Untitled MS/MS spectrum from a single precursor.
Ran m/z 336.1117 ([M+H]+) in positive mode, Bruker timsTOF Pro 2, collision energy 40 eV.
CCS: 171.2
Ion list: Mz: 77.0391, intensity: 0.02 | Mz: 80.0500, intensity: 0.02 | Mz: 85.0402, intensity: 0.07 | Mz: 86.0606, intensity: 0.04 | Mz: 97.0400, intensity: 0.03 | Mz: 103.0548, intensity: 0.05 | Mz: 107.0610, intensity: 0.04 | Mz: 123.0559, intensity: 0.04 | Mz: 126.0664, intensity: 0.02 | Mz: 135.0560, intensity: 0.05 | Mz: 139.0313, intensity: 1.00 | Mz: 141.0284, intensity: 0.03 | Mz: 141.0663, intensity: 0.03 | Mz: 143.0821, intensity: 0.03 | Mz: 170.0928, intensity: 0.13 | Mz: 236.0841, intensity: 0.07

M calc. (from [M+H]+): 336.1117 - 1.0073 = 335.1044 Da
74 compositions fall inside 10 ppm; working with C16H18ClN3O3 (+2.3 ppm; RDBE 9).
Formulas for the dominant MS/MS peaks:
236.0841 C13H15ClNO+, loss of C3H4N2O2
170.0928 C7H12N3O2+, loss of C9H7ClO
139.0313 C8H8Cl+, loss of C8H11N3O3
135.0560 C7H7N2O+, loss of C9H12ClNO2
123.0559 C6H7N2O+, loss of C10H12ClNO2
107.0610 C6H7N2+, loss of C10H12ClNO3
103.0548 C8H7+, loss of C8H12ClN3O3
86.0606 C4H8NO+, loss of C12H11ClN2O2
85.0402 C3H5N2O+, loss of C13H14ClNO2
Fragment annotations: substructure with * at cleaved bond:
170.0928 *NC1COCC1Oc1cn[nH]c1
139.0313 *Cc1cccc(C)c1Cl
103.0548 *Cc1cccc(C)c1*
86.0606 *NC1COCC1*
Our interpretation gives 2-(2-chloro-3-methylphenyl)-N-[(3S,4S)-4-(1H-pyrazol-4-yloxy)oxolan-3-yl]acetamide (C16H18ClN3O3): Cc1cccc(CC(=O)NC2COCC2Oc2cn[nH]c2)c1Cl
Because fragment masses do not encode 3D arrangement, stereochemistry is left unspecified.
